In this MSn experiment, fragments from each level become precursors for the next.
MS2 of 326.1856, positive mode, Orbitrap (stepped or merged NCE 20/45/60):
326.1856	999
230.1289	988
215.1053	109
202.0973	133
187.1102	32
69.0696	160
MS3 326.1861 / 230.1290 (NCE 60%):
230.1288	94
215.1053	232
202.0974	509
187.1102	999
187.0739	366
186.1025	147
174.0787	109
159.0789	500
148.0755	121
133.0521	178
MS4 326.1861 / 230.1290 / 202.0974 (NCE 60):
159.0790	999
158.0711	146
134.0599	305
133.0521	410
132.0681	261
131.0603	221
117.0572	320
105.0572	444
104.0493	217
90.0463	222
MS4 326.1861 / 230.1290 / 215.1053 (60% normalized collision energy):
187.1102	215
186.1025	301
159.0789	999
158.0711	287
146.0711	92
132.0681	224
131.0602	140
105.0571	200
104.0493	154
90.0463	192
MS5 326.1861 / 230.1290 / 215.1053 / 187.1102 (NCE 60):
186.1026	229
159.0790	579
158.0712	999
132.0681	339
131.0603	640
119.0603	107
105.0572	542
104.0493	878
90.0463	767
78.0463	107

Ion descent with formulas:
C19H24N3O2+, minus C6H8O gives C13H16N3O+, minus C2H4 gives C11H12N3O+
C19H24N3O2+, minus C6H8O gives C13H16N3O+, minus CH3 gives C12H13N3O+, minus CO gives C11H13N3+
1. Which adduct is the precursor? [M+H]+
2. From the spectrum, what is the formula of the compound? C19H23N3O2
3. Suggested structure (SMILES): O(C)c1cccc(-c2cn3c(n2)N(C(=O)C2CCCC2)CCC3)c1
4. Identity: 8-CYCLOPENTANECARBONYL-2-(3-METHOXYPHENYL)-5H,6H,7H,8H-IMIDAZO[1,2-A]PYRIMIDINE
